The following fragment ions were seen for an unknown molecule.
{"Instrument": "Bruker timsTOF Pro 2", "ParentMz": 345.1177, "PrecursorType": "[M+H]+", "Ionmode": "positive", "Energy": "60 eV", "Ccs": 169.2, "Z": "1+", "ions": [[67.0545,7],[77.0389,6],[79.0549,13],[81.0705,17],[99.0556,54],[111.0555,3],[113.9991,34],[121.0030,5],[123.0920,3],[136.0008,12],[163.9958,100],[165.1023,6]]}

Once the [M+H]+ adduct is accounted for, M = 345.1177 - 1.0073 = 344.1104 Da.
Searched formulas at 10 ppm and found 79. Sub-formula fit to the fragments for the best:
C15H19F2N2O3P +0.8 ppm, 100%
C10H17N8O4P -1.8 ppm, 100%
C11H17ClN8O3 -2.3 ppm, 100%
C14H15F3N4O3 +2.3 ppm, 100%
C12H20N6O2S2 +4.4 ppm, 100%
Both C14H15F3N4O3 and C10H17N8O4P account for the product ions equally. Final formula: C14H15F3N4O3 (+2.3 ppm, RDBE 8).
Diagnostic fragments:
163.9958 C5HF3NO2+, loss of C9H15N3O
136.0008 C4HF3NO+, loss of C10H15N3O2
99.0556 C4H7N2O+, loss of C10H9F3N2O2
81.0705 C6H9+, loss of C8H7F3N4O3
67.0545 C5H7+, loss of C9H9F3N4O3
Fragment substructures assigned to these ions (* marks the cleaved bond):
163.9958 *C(=O)c1ncoc1C(F)(F)F
136.0008 *c1ncoc1C(F)(F)F
99.0556 *Cc1nnc(C)o1
81.0705 *CC1CCC(*)C1
ID: Cc1nnc(CC2CCC(NC(=O)c3ncoc3C(F)(F)F)C2)o1  FORMULA: C14H15F3N4O3
